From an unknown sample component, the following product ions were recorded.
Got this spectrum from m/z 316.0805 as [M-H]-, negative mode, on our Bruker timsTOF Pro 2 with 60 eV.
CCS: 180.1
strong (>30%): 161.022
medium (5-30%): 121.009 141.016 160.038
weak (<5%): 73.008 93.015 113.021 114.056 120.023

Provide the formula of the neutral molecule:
C14H14F3NO4
Structure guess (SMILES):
O=C(O)C1CCN(C(=O)COc2cccc(C(F)(F)F)c2)C1
